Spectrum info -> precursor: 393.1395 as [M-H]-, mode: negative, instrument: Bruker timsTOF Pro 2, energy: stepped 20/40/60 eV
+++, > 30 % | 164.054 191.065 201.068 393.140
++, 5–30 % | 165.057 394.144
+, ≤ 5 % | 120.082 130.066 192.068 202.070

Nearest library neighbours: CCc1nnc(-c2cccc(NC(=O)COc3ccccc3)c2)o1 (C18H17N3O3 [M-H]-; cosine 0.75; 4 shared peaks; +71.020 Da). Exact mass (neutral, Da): 394.1463. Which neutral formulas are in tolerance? C21H19F5N2 (-0.2 ppm), C21H22N4O2S (+1.1 ppm), C17H28Cl2F4O (+3.7 ppm), C22H23N2O3P (+5.4 ppm), C18H32ClO3PS (-7.7 ppm); 143 CHNOPSFCl formulas within 10 ppm. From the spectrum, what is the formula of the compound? C21H22N4O2S. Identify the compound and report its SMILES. N#Cc1c(NC(=O)CN2c3ccccc3CC2C(N)=O)sc2c1CCCCC2.
